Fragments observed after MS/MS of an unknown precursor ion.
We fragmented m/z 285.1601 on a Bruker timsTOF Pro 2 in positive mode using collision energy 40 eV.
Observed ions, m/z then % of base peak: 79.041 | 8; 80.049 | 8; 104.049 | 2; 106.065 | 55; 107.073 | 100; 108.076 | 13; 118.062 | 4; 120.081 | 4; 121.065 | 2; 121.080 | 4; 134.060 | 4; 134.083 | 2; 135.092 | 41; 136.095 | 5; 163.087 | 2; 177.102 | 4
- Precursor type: [M+H]+
- Neutral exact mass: 284.1525
- PRECURSOR_FORMULA: C17H21N2O2+
- MS2 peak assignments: 177.102 C10H13N2O+, 135.092 C8H11N2+, 134.060 C8H8NO+, 120.081 C8H10N+, 107.073 C7H9N+, 106.065 C7H8N+, 80.049 C5H6N+, 79.041 C5H5N+
- Fragment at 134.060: C8H8NO+
- Which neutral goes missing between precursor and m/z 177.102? C7H8O
- Predicted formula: C17H20N2O2
- RDBE: 9
- Which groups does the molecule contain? amide, benzene ring, pyridine
- Tentative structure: CCC(NC(=O)C(C)Oc1ccccc1)c1ccncc1
